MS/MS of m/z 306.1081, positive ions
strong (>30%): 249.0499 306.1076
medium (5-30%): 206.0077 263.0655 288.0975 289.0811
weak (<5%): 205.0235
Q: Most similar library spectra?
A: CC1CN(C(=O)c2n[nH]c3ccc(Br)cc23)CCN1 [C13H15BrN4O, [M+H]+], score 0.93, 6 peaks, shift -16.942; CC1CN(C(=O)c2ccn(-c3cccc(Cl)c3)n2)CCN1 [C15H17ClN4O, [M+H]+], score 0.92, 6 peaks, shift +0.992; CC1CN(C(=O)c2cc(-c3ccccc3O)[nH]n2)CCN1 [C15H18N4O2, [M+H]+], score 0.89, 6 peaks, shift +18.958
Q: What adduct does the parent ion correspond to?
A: [M+H]+
Q: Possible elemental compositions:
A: C17H20ClNS (+1.1 ppm), C15H16FN3OS (+3.3 ppm), C8H21Cl2N5O3 (-4.3 ppm); 44 CHNOPSFCl formulas within 10 ppm
Q: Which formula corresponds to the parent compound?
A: C15H16FN3OS
Q: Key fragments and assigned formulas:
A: 263.0655 C13H12FN2OS+, 249.0499 C12H10FN2OS+, 206.0077 C10H5FNOS+
Q: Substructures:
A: amide; secondary amine; benzene ring; piperazine; thiazole; aryl fluoride
Q: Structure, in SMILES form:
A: CC1CN(C(=O)c2csc(-c3ccccc3F)n2)CCN1
Q: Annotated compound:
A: 1-[2-(2-fluorophenyl)-1,3-thiazole-4-carbonyl]-3-methylpiperazine
Q: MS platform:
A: Bruker timsTOF Pro 2
Q: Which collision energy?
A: 20 eV
Q: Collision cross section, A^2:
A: 167.1
